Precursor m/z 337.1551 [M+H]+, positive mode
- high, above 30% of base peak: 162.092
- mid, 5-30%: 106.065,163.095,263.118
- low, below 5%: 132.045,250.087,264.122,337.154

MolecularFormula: C20H20N2O3
Top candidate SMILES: CCC(=O)Nc1ccccc1CN(C)C(=O)c1cc2ccccc2o1
Instrument: Bruker timsTOF Pro 2
Energy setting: 20 eV
CCS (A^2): 182.0
